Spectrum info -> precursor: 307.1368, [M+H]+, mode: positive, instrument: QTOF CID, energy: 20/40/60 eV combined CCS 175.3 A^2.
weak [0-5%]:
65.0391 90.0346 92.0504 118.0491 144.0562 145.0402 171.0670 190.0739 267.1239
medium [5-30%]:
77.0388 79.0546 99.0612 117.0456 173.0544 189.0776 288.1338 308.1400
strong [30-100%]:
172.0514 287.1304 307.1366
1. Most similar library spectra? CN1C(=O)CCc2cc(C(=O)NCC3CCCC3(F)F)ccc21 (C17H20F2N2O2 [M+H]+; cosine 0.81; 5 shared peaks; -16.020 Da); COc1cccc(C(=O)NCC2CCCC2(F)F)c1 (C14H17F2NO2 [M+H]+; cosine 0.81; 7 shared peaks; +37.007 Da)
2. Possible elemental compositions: C15H16F2N4O (+1.0 ppm), C10H14N10O2 (-1.9 ppm), C12H17F3N4O2 (-2.7 ppm), C11H22ClF3N2O2 (-8.7 ppm), C8H21F2N4O4P (+8.7 ppm); 35 CHNOPSFCl formulas within 10 ppm
3. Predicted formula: C15H16F2N4O
4. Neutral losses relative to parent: FH (hydrogen fluoride) to 287.1304
5. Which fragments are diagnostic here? 77.0388 = phenyl
6. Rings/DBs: 9
7. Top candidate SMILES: O=C(NC1CCC(F)(F)CC1)c1ncn(-c2ccccc2)n1
